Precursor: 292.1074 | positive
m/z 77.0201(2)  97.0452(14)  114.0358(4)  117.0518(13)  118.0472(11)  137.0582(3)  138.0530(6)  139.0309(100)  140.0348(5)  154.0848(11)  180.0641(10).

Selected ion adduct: [M+H]+. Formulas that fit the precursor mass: C9H14F5N3O2 (-1.7 ppm), C12H13F4N3O (+2.2 ppm), C10H18F4NO2P (-3.5 ppm), C13H9N9 (+7.0 ppm); 35 CHNOPSFCl formulas within 10 ppm. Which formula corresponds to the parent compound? C12H13F4N3O. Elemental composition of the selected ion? C12H14F4N3O+. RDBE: 6. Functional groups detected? urea; pyridine; piperidine; trifluoromethyl; aryl fluoride. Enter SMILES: O=C(Nc1ccncc1F)N1CCC(C(F)(F)F)CC1. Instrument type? Bruker timsTOF Pro 2. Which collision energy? 40 eV. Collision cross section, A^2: 164.8.
